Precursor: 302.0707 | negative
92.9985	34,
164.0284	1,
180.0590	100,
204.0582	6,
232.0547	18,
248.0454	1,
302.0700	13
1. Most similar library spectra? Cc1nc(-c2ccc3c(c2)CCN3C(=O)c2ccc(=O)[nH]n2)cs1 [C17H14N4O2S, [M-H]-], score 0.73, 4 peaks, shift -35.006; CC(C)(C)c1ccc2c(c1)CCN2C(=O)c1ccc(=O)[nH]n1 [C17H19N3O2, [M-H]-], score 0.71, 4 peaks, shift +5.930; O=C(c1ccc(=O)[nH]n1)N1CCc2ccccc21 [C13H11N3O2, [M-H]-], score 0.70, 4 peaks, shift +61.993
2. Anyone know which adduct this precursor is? [M-H]-
3. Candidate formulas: C15H14ClN3O2 (+1.7 ppm), C14H14N3O3P (+2.3 ppm), C8H11ClFN9O (+6.8 ppm); 50 CHNOPSFCl formulas within 10 ppm
4. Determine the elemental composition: C15H14ClN3O2
5. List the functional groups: amide, benzene ring, aryl chloride
6. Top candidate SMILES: CC1(C)CN(C(=O)c2ccc(=O)[nH]n2)c2cccc(Cl)c21
7. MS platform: Bruker timsTOF Pro 2
8. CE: 40 eV
9. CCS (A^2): 173.0
